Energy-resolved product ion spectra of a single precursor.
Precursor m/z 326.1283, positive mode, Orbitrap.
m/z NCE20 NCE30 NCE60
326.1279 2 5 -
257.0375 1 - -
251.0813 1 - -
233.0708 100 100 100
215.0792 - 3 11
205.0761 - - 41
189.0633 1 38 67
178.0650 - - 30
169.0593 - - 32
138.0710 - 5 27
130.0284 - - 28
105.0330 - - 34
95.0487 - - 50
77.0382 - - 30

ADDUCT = [M+H]+
FRAGMENTS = 233.0708 C15H9N2O+, 205.0761 C14H9N2+, 178.0650 C13H8N+, 130.0284 C8H4NO+, 105.0330 C7H5O+, 77.0382 C6H5+
FORMULA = C21H15N3O
SMILES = c1(C#N)ccc(C=Nc2ccccc2C(=O)Nc2ccccc2)cc1
NAME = 2-[(4-cyanobenzylidene)amino]-N-phenylbenzamide
